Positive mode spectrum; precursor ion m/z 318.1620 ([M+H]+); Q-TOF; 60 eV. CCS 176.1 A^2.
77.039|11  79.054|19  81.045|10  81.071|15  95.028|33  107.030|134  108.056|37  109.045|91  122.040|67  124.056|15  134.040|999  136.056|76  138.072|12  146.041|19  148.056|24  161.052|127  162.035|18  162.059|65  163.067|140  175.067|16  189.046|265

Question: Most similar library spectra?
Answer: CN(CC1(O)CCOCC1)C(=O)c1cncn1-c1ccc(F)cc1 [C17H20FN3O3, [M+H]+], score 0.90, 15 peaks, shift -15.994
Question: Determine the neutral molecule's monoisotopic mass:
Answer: 317.1540
Question: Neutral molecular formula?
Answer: C17H20FN3O2
Question: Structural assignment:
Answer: O1CCC(CN(C)C(=O)c2cncn2-c2ccc(F)cc2)CC1
